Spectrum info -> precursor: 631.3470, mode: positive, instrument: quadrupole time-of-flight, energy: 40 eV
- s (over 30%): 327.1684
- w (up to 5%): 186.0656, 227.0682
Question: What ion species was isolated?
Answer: [2M+Na]+
Question: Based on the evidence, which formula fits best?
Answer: C17H24N2O3
Question: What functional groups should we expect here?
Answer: amide; methoxy; secondary amine; benzene ring; piperazine
Question: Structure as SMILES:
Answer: CC=Cc1ccc(OCC(=O)N2CCNCC2C)c(OC)c1
